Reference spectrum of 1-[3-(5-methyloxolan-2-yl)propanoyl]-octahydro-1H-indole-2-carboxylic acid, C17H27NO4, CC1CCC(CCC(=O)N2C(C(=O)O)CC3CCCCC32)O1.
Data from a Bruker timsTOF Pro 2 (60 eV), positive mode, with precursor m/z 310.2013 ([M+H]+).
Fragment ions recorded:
67.0547 24
74.0241 24
77.0390 16
79.0545 54
81.0702 100
91.0540 8
93.0702 13
95.0861 43
107.0855 13
124.1125 97
